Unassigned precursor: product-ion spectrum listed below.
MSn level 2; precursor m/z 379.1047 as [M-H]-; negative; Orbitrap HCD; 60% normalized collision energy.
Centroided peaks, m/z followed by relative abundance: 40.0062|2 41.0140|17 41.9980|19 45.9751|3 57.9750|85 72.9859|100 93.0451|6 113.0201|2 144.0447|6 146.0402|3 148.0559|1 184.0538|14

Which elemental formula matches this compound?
C17H18F2N4O2S
Identify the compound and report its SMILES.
O=C(Nc1nnc(C2CCOCC2)s1)NC1CC1c1c(F)cccc1F
